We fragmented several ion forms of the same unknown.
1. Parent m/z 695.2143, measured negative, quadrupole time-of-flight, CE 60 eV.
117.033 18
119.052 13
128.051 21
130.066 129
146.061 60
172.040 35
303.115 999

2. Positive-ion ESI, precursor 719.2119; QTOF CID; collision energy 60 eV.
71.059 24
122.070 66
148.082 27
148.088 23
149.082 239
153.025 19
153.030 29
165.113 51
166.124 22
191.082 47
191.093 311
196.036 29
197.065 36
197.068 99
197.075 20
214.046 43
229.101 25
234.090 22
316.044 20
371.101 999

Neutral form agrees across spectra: 348.1108 from 695.2143 as [2M-H]-, 348.1113 from 719.2119 as [2M+Na]+.
Provide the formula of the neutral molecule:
C20H16N2O4
What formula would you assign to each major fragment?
from the [2M-H]- precursor, 303.115 C19H15N2O2-; 172.040 C10H6NO2-; 146.061 C9H8NO-; 130.066 C9H8N-
SMILES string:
O=C(Cc1c[nH]c2ccccc12)NCc1c(C(=O)O)oc2ccccc12
